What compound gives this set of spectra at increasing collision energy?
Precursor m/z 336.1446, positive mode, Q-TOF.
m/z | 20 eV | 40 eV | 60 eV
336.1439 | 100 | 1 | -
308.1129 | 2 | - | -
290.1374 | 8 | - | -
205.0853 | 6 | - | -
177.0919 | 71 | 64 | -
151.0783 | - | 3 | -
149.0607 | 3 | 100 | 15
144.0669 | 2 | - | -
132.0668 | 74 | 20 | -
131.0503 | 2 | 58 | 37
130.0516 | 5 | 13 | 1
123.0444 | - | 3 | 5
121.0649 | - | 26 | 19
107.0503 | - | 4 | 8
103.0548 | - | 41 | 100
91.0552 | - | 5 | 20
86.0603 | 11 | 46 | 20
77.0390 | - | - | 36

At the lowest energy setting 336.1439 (C17H22NO6+) is the base peak; at the highest, 103.0548 (C8H7+) is.
{"adduct": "[M+H]+", "fragments": "177.0919 C11H13O2+; 149.0607 C9H9O2+; 132.0668 C5H10NO3+; 131.0503 C9H7O+; 130.0516 C5H8NO3+; 121.0649 C8H9O+; 103.0548 C8H7+; 91.0552 C7H7+", "formula": "C17H21NO6", "smiles": "CCOc1cccc2c1OCC(C(=O)N1CCOC(C(=O)O)C1)C2"}
